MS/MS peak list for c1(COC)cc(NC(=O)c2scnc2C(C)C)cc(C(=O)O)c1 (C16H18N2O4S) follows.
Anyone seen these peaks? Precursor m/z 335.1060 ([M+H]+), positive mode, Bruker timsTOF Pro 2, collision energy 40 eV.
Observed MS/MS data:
Intense, > 30 %: [152.0174 [C7H6NOS+], 176.0352 [C9H6NO3+]]
Moderate, 5–30 %: [97.0114 [C5H5S+], 112.0224 [C5H6NS+], 113.0302 [C5H7NS+], 124.0225 [C6H6NS+], 126.0379 [C6H8NS+], 128.0538 [C6H10NS+], 148.0401 [C8H6NO2+], 154.0330 [C7H8NOS+], 215.0291 [C11H7N2OS+], 217.0586, 234.0228, 243.0594 [C13H11N2OS+], 260.0258 [C12H8N2O3S+], 261.0331 [C12H9N2O3S+]]
Faint, ≤ 5 %: [99.0273, 120.0450 [C7H6NO+], 216.0368 [C11H8N2OS+], 243.0223 [C12H7N2O2S+]]
Collision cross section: 179.3
